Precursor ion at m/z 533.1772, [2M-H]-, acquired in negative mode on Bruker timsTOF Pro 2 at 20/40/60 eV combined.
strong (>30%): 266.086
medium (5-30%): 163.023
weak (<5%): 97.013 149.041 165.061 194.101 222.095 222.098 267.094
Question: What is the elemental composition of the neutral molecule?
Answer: C13H17NO3S
Question: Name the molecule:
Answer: 2-{N-ethyl-1-[2-(3-methylthiophen-2-yl)cyclopropyl]formamido}acetic acid
Question: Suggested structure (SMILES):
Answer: CCN(CC(=O)O)C(=O)C1CC1c1sccc1C
